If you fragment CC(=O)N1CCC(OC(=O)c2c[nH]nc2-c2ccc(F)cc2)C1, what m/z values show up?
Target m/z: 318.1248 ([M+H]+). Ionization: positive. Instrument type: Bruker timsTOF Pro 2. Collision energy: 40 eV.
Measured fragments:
- 189.047 = 1000
- 70.066 = 390
- 162.036 = 201
- 134.042 = 78
- 112.077 = 60
Ion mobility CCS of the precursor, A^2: 167.4
